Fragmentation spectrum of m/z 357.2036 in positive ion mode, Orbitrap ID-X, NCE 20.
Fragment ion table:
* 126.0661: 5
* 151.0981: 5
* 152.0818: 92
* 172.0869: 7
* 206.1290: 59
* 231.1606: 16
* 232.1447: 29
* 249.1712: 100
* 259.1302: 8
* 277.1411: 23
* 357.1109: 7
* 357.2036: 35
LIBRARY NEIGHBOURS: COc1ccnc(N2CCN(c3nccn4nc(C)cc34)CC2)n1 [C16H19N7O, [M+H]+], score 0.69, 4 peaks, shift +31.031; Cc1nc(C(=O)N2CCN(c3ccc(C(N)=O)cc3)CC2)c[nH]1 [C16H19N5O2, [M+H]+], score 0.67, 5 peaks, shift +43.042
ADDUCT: [M+H]+
FORMULA: C18H24N6O2
RDBE: 10
GROUPS: amide; piperazine; pyrazole
SMILES: Cc1cn[nH]c1C(=O)N1CCN(C(=O)c2[nH]ncc2C)C2CCCCC21
